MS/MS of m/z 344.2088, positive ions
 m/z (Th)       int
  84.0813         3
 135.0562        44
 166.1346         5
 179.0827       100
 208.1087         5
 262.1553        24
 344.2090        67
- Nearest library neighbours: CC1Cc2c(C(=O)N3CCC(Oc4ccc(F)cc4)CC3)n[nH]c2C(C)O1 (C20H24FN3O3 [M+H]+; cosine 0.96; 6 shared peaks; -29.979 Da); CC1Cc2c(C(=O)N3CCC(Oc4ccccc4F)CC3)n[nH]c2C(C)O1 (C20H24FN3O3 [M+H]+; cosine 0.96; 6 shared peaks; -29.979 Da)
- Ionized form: [M+H]+
- Neutral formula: C18H25N5O2
- Any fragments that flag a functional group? 84.0813 = tetrahydropyridinium (piperidine type)
- RDB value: 9
- Any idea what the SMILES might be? Cc1ccn(C2CCN(C(=O)c3n[nH]c4c3CC(C)OC4C)CC2)n1
- Which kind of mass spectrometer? Bruker timsTOF Pro 2
- CE: stepped 20/40/60 eV
- Collision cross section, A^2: 182.4
